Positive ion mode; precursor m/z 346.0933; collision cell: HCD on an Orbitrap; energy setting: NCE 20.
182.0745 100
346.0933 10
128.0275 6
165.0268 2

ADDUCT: [M+H]+
NEUTRAL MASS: 345.0871
FORMULA: C13H14F3N5OS
PRECURSOR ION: C13H15F3N5OS+
FRAGMENTS: 182.0745 C8H12N3S+, 128.0275 C4H6N3S+
SMILES: Cc1nsc(N2CCC(Oc3nccc(C(F)(F)F)n3)CC2)n1
